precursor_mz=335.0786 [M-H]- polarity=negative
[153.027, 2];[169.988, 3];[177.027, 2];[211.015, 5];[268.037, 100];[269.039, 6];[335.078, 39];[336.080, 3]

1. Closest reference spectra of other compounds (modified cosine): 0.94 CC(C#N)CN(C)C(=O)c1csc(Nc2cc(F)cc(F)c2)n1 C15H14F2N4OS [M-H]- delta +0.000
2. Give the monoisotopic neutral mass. 336.0856
3. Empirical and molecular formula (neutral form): C15H14F2N4OS
4. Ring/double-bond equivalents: 10
5. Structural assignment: CC(CC#N)N(C)C(=O)c1csc(Nc2cc(F)cc(F)c2)n1
6. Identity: N-(1-cyanopropan-2-yl)-2-[(3,5-difluorophenyl)amino]-N-methyl-1,3-thiazole-4-carboxamide
7. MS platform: Bruker timsTOF Pro 2
8. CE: 20 eV
9. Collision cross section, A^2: 173.2
